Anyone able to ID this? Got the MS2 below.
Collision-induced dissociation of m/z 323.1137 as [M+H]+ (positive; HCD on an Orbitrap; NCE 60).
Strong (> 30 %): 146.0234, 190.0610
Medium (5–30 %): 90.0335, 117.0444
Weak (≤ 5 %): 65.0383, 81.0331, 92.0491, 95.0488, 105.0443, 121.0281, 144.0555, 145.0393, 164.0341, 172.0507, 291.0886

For [M+H]+ the neutral molecule weighs 323.1137 - 1.0073 = 322.1064.
Only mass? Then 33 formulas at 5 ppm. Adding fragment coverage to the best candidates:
C17H14N4O3 -0.5 ppm, 100%
C12H15ClN8O +2.1 ppm, 98%
C11H15N8O2P +2.7 ppm, 98%
C14H15FN4O4 -4.1 ppm, 100%
Coverage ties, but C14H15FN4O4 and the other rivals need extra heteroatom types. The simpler C17H14N4O3 is right (-0.5 ppm; RDBE 13).
Going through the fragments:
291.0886 C16H11N4O2+, loss of methanol (CH4O)
146.0234 C8H4NO2+, loss of C9H11N3O
95.0488 C6H7O+, loss of C11H8N4O2
90.0335 C6H4N+, loss of C11H11N3O3
Annotation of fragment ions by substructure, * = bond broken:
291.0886 *C(=O)c1ccccc1NC(=O)c1ncn(-c2ccccc2)n1
146.0234 *C(=O)Nc1ccccc1C(*)=O
90.0335 *Nc1ccccc1*
The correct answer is methyl 2-{[(1-phenyl-1H-1,2,4-triazol-3-yl)carbonyl]amino}benzoate, C17H14N4O3, SMILES COC(=O)c1ccccc1NC(=O)c1ncn(-c2ccccc2)n1.
